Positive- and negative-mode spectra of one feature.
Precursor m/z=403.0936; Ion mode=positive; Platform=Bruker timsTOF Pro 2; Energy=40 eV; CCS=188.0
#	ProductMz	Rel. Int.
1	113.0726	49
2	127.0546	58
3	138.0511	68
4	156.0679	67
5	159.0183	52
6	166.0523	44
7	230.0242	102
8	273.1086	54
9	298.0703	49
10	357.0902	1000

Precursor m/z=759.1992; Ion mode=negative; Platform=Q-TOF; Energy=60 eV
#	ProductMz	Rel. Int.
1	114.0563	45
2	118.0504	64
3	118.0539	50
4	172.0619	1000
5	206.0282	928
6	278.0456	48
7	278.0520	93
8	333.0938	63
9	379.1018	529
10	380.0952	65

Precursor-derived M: 380.1044 from 403.0936 as [M+Na]+, 380.1032 from 759.1992 as [2M-H]-.
Formula: C17H20N2O6S
Fragments: from the [2M-H]- precursor, 206.0282 C10H8NO2S-; 172.0619 C7H10NO4-; 118.0504 C4H8NO3-; 114.0563 C5H8NO2-
Smiles: CC(O)(CNC(=O)CCNS(=O)(=O)c1ccc2ccccc2c1)C(=O)O
Name: 2-hydroxy-2-methyl-3-[3-(naphthalene-2-sulfonamido)propanamido]propanoic acid
